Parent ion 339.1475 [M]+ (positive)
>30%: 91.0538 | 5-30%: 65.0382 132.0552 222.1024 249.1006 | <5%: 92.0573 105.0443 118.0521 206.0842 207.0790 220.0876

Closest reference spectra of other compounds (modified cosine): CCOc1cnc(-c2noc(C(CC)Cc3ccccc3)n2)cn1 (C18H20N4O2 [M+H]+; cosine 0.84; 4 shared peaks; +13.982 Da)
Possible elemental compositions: C14H27Cl2N3O2 (0.0 ppm), C21H17N5 (-1.0 ppm), C12H25N3O6S (+4.8 ppm); 22 CHNOPSFCl formulas within 5 ppm
Anyone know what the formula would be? C21H17N5
Which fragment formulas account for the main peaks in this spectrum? 249.1006 C14H11N5+; 91.0538 C7H7+
Instrument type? Orbitrap ID-X
Which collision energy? NCE 60%
